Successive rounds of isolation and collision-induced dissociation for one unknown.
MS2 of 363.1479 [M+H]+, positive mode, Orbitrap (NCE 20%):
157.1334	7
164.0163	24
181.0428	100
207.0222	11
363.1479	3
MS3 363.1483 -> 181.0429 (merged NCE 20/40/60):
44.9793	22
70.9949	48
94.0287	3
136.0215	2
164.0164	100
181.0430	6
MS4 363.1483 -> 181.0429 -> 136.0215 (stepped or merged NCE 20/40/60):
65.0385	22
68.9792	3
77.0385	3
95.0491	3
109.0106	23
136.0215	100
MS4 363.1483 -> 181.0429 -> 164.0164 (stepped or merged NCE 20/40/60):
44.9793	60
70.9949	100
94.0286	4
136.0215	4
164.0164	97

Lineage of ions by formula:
C17H23N4O3S+ -(C9H14N2O2)-> C8H9N2OS+ -(CH3NO)-> C7H6NS+
C17H23N4O3S+ -(C9H14N2O2)-> C8H9N2OS+ -(H3N)-> C8H6NOS+
What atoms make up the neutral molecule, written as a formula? C17H22N4O3S
Structure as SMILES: C1(CNC(=O)NCc2csc(-c3ccco3)n2)CCN(C(C)=O)CC1
